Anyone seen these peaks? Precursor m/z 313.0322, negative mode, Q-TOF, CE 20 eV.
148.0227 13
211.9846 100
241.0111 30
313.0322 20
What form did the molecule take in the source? [M-H]-. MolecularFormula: C12H14N2O4S2. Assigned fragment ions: 241.0111 C9H9N2O2S2-, 211.9846 C8H6NO2S2-, 148.0227 C8H6NS-. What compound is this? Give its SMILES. Cc1nc2ccc(S(=O)(=O)N(C)C(C)C(=O)O)cc2s1.
